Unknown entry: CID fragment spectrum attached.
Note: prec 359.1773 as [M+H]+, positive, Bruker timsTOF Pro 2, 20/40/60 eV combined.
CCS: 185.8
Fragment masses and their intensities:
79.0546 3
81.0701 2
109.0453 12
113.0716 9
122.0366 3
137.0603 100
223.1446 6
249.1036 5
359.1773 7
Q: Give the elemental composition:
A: C20H23FN2O3
Q: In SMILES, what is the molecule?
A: CCc1cc(C)c(C(=O)N2CCN(C(=O)Cc3ccccc3F)CC2)o1
